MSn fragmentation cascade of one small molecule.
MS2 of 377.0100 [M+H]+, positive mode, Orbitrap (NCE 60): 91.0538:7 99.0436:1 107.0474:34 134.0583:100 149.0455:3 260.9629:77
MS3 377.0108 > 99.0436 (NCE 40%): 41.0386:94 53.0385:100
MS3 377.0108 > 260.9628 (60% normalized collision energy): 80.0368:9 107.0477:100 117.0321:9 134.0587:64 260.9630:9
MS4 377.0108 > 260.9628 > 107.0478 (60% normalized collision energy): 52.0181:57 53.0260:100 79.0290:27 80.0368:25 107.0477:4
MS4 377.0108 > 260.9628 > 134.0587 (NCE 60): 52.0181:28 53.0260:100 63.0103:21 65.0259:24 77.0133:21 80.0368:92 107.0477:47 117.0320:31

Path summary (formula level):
C11H14IN4O3+ -(C6H7IN4O)-> C5H7O2+
C11H14IN4O3+ -(C5H8O3)-> C6H6IN4+ -(I)-> C6H6N4+
Question: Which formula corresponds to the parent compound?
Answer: C11H13IN4O3
Question: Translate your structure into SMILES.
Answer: Nc1ncnc2c1c(I)cn2C1CC(O)C(CO)O1
